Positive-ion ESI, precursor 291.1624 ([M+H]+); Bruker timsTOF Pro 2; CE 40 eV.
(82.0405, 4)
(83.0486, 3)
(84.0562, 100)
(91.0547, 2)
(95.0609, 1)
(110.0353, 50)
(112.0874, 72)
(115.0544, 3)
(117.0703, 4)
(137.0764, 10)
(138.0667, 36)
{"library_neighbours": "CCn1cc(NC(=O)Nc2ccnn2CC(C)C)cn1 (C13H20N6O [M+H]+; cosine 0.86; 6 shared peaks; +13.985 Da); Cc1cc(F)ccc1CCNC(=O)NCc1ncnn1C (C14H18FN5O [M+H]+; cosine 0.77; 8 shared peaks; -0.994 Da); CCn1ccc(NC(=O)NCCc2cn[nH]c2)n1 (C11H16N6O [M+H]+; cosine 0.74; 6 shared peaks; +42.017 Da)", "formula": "C15H19FN4O", "groups": "urea, benzene ring, pyrazole, aryl fluoride", "smiles": "CCn1nccc1NC(=O)NC(C)c1ccc(C)c(F)c1"}
